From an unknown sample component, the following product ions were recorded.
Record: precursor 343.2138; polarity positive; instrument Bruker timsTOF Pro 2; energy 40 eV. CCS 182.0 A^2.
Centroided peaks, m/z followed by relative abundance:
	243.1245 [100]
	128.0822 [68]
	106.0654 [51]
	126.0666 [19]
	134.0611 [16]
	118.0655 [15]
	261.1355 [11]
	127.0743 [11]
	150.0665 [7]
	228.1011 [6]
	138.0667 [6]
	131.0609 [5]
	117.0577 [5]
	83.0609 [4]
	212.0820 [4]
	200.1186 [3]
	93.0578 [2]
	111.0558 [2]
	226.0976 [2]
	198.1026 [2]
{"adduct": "[M+H]+", "neutral_mass": "342.2056", "precursor_ion": "C19H27N4O2+", "fragments": "243.1245 C13H15N4O+; 134.0611 C8H8NO+; 128.0822 C5H10N3O+; 126.0666 C5H8N3O+; 106.0654 C7H8N+", "formula": "C19H26N4O2", "rdbe": "9", "groups": "amide, pyridine, pyrazole", "smiles": "Cc1c(NC(=O)CCc2ccncc2)c(=O)n(C2CCCCC2)n1C", "name": "N-(2-cyclohexyl-1,5-dimethyl-3-oxo-2,3-dihydro-1H-pyrazol-4-yl)-3-(pyridin-4-yl)propanamide"}
